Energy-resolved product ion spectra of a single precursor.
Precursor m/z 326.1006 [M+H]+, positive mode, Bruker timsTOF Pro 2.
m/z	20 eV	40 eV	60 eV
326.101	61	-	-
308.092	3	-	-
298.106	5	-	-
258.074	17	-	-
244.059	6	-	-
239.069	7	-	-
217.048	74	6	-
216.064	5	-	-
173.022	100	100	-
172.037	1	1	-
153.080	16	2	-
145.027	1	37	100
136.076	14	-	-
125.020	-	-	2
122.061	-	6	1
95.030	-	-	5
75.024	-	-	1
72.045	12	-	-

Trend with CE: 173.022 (C8H4F3O+) dominant early, 145.027 (C7H4F3+) dominant late.
FORMULA	C16H14F3NO3
SMILES	O=C(c1cccc(C(F)(F)F)c1)N1CCOC(c2ccco2)C1
